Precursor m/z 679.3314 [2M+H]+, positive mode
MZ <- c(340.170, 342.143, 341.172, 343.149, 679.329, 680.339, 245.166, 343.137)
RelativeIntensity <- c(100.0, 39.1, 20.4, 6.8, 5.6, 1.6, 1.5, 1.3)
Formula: C16H25N3O3S
Precursor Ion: C32H51N6O6S2+
Rdbe: 6
Smiles: CNS(=O)(=O)Cc1ccc(CNC(=O)NC2CCCCC2)cc1
Instrument: Bruker timsTOF Pro 2
Collision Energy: 20 eV
Ccs: 249.2
